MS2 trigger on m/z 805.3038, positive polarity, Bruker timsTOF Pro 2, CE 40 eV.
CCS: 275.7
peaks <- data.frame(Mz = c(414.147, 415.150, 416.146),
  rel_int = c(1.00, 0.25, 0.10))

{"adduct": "[2M+Na]+", "formula": "C19H25N3O4S", "precursor_ion": "C38H50N6NaO8S2+"}
